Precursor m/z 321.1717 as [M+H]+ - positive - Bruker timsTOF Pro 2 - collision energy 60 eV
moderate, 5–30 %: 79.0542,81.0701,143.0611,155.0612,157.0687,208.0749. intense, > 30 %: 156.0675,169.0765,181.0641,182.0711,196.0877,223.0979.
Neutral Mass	320.1637
Precursor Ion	C19H21N4O+
Fragments	223.0979 C13H11N4+, 196.0877 C12H10N3+, 81.0701 C6H9+, 79.0542 C6H7+
Formula	C19H20N4O
Rdbe	12
Groups	alcohol, aniline nitrogen, nitrile, benzene ring, pyridine, imidazole
Smiles	Cc1cc(NC2CCC(O)CC2)n2c(nc3ccccc32)c1C#N
